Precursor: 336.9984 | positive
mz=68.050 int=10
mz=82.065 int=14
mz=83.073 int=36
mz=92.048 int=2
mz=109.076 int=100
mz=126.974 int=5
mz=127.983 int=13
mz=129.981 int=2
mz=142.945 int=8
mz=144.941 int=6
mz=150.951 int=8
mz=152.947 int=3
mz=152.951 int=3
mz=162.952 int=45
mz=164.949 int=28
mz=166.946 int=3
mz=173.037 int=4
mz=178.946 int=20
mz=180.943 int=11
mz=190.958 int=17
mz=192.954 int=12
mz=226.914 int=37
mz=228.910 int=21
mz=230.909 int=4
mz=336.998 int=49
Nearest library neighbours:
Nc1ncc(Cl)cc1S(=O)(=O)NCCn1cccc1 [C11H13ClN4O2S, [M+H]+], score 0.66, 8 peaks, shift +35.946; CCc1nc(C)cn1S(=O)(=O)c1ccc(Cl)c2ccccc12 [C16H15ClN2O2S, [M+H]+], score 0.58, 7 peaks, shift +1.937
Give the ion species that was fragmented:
[M+H]+
Formulas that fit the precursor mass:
C9H5F5O8 (+2.0 ppm), C16H8ClF2O2P (-2.2 ppm), C12H11Cl2FN2O2S (+2.7 ppm), C12H6FN4O3PS (+8.6 ppm); 117 CHNOPSFCl formulas within 10 ppm
Composition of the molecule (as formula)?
C12H11Cl2FN2O2S
Formula, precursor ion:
C12H12Cl2FN2O2S+
Library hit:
1-(2,4-dichloro-3-fluorobenzenesulfonyl)piperidine-4-carbonitrile
Putative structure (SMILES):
N#CC1CCN(S(=O)(=O)c2ccc(Cl)c(F)c2Cl)CC1
Instrument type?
Bruker timsTOF Pro 2
Collision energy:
stepped 20/40/60 eV
CCS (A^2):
166.2
